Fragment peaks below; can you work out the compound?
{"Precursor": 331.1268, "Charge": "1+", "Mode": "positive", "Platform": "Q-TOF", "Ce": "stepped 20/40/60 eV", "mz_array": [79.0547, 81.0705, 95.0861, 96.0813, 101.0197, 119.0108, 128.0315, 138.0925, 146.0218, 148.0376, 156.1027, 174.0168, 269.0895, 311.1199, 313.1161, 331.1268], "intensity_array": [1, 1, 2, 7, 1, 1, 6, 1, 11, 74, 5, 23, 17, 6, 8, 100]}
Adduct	[M+H]+
Formula	C15H17F3N2O3
Smiles	O=C(O)CCC1CCCN(C(=O)c2ccncc2C(F)(F)F)C1
